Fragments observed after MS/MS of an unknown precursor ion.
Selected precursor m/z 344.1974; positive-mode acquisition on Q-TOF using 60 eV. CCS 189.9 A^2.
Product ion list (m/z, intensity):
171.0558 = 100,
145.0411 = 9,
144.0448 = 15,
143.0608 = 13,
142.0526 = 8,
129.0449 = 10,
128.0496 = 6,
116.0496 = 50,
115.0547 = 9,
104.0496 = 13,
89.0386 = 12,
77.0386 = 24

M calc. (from [M+H]+): 344.1974 - 1.0073 = 343.1901 Da
Mass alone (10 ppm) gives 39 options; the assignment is C19H25N3O3, error +1.5 ppm, RDBE 9.
The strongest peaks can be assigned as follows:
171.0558 C10H7N2O+, loss of C9H19NO2
143.0608 C9H7N2+, loss of C10H19NO3
142.0526 C9H6N2+, loss of C10H20NO3
128.0496 C9H6N+, loss of C10H20N2O3
77.0386 C6H5+, loss of C13H21N3O3; phenyl
All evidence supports C19H25N3O3 with the connectivity CC(OC(=O)c1cnn(-c2ccccc2)c1)C(=O)N(C(C)C)C(C)C.
